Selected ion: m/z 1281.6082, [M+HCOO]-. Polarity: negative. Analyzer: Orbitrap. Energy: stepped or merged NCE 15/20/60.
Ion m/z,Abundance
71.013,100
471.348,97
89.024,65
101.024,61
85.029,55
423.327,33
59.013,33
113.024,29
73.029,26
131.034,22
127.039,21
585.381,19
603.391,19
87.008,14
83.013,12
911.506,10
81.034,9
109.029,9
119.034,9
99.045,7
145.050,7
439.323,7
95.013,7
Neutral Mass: 1236.6139
Formula: C59H96O27
Fragments: 101.024 C4H5O3-, 89.024 C3H5O3-, 71.013 C3H3O2-
Class: Lipids and lipid-like molecules > Prenol lipids
Smiles: O1C(CO)C(O)C(O)C(O)C1OCC1OC(OC(=O)C23CCC(C)(C)CC2C2=CCC4C5(C)CCC(OC6OCC(O)C(O)C6OC6OC(C)C(O)C(OC7OC(CO)C(O)C(O)C7O)C6O)C(C)(CO)C5CCC4(C)C2(C)CC3)C(O)C(O)C1O
Name: Macranthoidin A
Main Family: Caprifoliaceae
